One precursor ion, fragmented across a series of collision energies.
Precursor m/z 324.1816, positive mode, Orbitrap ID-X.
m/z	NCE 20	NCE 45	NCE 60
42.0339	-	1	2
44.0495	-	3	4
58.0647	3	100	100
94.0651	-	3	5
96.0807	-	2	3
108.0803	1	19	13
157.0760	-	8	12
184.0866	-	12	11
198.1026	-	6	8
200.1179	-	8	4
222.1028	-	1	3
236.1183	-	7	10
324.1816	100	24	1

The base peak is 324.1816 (C18H22N5O+) when the collision energy is low and 58.0647 (C3H8N+) when it is high.
ADDUCT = [M+H]+
FORMULA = C18H21N5O
SMILES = NC(=O)CN1CC2CN(c3ccc(-c4ccccc4)nn3)CC2C1
